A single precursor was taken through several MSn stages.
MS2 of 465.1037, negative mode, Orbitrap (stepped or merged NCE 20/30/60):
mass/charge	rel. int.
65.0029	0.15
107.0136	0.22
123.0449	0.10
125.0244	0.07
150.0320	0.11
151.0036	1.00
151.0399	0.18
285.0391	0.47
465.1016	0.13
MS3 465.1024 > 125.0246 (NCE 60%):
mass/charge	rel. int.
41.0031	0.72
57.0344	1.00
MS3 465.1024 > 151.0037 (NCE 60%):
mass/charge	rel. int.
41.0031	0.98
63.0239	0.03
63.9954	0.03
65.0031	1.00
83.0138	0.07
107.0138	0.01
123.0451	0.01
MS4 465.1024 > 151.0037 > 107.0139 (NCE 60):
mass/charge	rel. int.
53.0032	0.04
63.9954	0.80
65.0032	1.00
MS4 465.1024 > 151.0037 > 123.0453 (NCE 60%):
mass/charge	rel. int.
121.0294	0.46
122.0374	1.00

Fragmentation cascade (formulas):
C21H21O12- -(C15H16O9)-> C6H5O3-
C21H21O12- -(C14H18O8)-> C7H3O4- -(CO2)-> C6H3O2-
1. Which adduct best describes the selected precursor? [M-H]-
2. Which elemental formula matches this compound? C21H22O12
3. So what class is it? Phenylpropanoids and polyketides > Flavonoids > Flavonoid glycosides
4. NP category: Shikimates and Phenylpropanoids; Flavonoids
5. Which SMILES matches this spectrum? O=C1c2c(O)cc(O)cc2OC(c2ccc(O)c(O)c2)C1OC1OC(CO)C(O)C(O)C1O
6. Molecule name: Taxifolin-3-glucoside
7. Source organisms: Tamarix senegalensis, Tamarix nilotica, Hibiscus mutabilis and 4 more
